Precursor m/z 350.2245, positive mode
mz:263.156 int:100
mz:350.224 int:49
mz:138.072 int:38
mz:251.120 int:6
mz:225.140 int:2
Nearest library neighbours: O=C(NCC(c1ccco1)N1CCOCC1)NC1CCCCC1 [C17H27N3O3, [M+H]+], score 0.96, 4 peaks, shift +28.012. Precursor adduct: [M+H]+. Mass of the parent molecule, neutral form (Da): 349.2166. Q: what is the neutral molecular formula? C19H28FN3O2. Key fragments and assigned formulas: 263.156 C15H20FN2O+; 251.120 C13H16FN2O2+; 138.072 C8H9FN+. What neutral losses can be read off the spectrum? C4H9NO (morpholine) to 263.156. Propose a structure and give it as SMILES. O=C(NCC(c1ccc(F)cc1)N1CCOCC1)NC1CCCCC1. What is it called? 3-cyclohexyl-1-[2-(4-fluorophenyl)-2-(morpholin-4-yl)ethyl]urea. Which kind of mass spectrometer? Bruker timsTOF Pro 2. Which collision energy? 20 eV. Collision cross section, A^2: 189.1.
